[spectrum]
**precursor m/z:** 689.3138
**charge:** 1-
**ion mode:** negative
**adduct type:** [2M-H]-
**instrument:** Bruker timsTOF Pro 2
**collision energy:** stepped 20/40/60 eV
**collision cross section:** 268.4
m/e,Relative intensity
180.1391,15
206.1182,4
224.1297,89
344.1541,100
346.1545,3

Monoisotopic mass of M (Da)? 345.1610. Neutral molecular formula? C16H27NO5S. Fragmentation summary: 344.1541 C16H26NO5S-; 224.1297 C12H18NO3-; 206.1182 C12H16NO2-; 180.1391 C11H18NO-. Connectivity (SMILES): CC(CS(C)(=O)=O)N(C(=O)CC1(CC(=O)O)CCCC1)C1CC1.
